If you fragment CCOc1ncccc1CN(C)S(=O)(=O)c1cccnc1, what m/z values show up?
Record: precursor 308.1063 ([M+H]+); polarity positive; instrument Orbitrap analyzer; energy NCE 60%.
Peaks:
INTENSE	80.0491	108.0440
MODERATE	96.0440
FAINT	53.0383	144.0110	173.0377
